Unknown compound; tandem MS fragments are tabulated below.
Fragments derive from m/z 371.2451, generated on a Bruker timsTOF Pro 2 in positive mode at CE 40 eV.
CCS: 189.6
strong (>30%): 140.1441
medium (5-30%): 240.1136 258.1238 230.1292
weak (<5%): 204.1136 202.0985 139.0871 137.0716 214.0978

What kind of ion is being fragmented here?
[M+H]+
What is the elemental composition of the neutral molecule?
C21H30N4O2
Top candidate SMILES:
C1C(C)CN(C(C)C(=O)Nc2c(C)n(C)n(-c3ccccc3)c2=O)CC1C
